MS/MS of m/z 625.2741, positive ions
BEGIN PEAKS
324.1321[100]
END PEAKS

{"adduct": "[2M+Na]+", "neutral_mass": "301.1426", "formula": "C16H19N3O3", "fragments": "324.1321 C16H19N3NaO3+", "instrument": "Bruker timsTOF Pro 2", "collision_energy": "20/40/60 eV combined", "ccs": "244.2"}
